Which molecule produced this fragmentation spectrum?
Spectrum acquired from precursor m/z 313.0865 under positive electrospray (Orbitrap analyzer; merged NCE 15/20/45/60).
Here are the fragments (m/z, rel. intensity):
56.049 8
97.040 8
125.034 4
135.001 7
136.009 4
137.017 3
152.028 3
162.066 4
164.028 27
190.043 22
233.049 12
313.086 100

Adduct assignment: [M+H]+
Chemical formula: C14H12N6OS
Molecular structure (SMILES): O=C(NC1CN(c2ncnc3ccsc23)C1)c1cnccn1
